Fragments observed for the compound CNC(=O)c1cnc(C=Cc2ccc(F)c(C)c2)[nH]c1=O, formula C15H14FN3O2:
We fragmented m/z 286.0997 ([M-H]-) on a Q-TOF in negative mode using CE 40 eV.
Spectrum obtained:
229.078; 1000 C13H10FN2O-
160.056; 201
186.072; 93
172.055; 83
286.099; 58 C15H13FN3O2-
227.063; 35 C13H8FN2O-
166.066; 33
95.025; 26 C4H3N2O-
183.056; 23
174.073; 22
167.062; 20
CCS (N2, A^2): 173.4
